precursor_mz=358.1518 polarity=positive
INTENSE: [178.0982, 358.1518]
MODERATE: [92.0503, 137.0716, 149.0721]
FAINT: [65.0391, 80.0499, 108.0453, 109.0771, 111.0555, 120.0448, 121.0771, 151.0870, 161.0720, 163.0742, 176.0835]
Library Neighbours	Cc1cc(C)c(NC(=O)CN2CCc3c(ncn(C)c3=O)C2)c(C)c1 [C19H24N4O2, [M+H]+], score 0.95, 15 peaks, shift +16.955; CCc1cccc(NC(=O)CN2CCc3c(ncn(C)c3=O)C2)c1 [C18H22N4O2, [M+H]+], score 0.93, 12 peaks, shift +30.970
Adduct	[M+H]+
Neutral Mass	357.1437
Formula	C17H19N5O4
Smiles	O=[N+]([O-])c1ccc(N(C)C(=O)CN2CCc3c(ncn(C)c3=O)C2)cc1
Instrument	Bruker timsTOF Pro 2
Collision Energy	stepped 20/40/60 eV
Ccs	189.4
